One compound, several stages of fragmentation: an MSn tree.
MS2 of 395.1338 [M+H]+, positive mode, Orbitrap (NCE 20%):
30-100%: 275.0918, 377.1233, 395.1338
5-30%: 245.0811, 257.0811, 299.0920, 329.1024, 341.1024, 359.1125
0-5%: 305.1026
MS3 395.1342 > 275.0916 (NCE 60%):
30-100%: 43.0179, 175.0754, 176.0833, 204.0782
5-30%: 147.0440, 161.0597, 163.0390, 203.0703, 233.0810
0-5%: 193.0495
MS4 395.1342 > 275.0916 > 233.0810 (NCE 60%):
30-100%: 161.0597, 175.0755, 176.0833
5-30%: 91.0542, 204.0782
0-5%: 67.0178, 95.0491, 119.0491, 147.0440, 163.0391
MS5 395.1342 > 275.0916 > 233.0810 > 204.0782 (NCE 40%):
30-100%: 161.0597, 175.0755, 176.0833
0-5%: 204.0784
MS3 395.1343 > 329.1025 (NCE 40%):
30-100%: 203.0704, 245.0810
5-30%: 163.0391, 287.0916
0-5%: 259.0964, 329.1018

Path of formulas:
C19H23O9+ -(C4H8O4)-> C15H15O5+ -(C2H2O)-> C13H13O4+ -(CHO)-> C12H12O3+
C19H23O9+ -(CH6O3)-> C18H17O6+
{"formula": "C19H22O9", "class": "Organic oxygen compounds > Organooxygen compounds > Carbohydrates and carbohydrate conjugates", "smiles": "OC1C(O)C(CO)OC(c2c(O)cc(C)c3c(=O)cc(CC(C)=O)oc23)C1O", "name": "Aloeresin B", "reported_from": "Aloe vera, Aloe ferox, Aloe arborescens, Aloe africana and 25 more"}
